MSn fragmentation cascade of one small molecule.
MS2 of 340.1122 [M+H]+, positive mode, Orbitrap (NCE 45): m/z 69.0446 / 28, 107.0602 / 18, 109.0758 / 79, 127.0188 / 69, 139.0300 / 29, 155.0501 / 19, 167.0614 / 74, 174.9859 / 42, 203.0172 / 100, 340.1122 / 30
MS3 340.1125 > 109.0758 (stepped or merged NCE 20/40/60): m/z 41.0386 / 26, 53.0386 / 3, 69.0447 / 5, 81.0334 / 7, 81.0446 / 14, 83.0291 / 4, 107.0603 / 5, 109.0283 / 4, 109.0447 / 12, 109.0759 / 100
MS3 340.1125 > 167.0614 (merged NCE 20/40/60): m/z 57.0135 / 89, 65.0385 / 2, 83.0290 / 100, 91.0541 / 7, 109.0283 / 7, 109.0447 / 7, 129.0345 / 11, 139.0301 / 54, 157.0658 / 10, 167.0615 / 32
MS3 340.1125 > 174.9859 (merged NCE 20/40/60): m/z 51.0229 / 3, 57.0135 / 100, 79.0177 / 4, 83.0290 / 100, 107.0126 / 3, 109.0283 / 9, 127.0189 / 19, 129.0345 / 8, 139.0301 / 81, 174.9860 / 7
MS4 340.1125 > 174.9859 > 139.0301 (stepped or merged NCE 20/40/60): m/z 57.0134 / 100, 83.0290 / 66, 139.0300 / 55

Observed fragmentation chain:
C15H19FN3O3S+ -(C9H10FNO3S)-> C6H9N2+
C15H19FN3O3S+ -(C9H15N3)-> C6H4FO3S+
Which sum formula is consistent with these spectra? C15H18FN3O3S. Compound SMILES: CCOc1ccc(S(=O)(=O)N2CC(Cn3ccnc3)C2)cc1F.
